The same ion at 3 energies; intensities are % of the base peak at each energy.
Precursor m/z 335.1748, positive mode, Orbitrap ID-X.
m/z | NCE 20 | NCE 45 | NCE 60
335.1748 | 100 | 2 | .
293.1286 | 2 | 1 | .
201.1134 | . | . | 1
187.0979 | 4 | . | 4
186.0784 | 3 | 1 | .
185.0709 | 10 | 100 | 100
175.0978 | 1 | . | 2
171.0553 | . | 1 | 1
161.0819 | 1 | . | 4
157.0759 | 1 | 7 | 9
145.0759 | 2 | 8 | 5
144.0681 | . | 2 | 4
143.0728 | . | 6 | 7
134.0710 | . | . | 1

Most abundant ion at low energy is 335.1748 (C21H23N2O2+); at high energy it is 185.0709 (C11H9N2O+).
Adduct: [M+H]+
Formula: C21H22N2O2
Name: 2-(2-isopropyl-5-methylphenoxy)-N-(5-quinolinyl)acetamide
Smiles: Cc1ccc(C(C)C)c(OCC(=O)Nc2cccc3ncccc23)c1
